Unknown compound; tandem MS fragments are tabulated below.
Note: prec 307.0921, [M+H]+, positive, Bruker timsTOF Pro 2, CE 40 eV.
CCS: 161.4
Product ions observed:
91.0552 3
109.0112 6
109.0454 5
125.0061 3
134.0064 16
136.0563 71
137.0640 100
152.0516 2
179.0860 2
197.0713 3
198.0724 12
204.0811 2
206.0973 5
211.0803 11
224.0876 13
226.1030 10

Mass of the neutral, [M+H]+ basis: 307.0921 - 1.0073 = 306.0848 Da
63 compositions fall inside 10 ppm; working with C15H15FN2O2S (+3.3 ppm; RDBE 9).
My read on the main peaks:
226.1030 C15H13FN+, loss of H3NO2S
224.0876 C15H11FN+, loss of H5NO2S
198.0724 C13H9FN+, loss of C2H7NO2S
136.0563 C8H7FN+, loss of C7H9NO2S
134.0064 C7H4NS+, loss of C8H12FNO2
109.0454 C7H6F+, loss of C8H10N2O2S; fluorobenzyl
109.0112 C6H5S+, loss of C9H11FN2O2
Assign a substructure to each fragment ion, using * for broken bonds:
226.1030 *c1ccccc1CN1CCc2c(F)cccc21
224.0876 *c1ccccc1CN1CCc2c(F)cccc21
136.0563 *N1CCc2c(F)cccc21
109.0454 *Cc1c(*)cccc1F
Formula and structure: C15H15FN2O2S; NS(=O)(=O)c1ccccc1CN1CCc2c(F)cccc21
